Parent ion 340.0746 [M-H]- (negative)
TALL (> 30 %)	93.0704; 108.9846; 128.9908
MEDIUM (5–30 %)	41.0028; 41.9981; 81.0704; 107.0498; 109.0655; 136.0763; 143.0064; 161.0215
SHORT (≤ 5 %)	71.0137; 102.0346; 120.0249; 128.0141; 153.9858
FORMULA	C16H17ClFNO4
SMILES	O=C(O)C(NC(=O)C1CC12CCOCC2)c1ccc(Cl)c(F)c1
NAME	2-(4-chloro-3-fluorophenyl)-2-({6-oxaspiro[2.5]octan-1-yl}formamido)acetic acid
INSTRUMENT	Orbitrap ID-X
COLLISION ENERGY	NCE 60
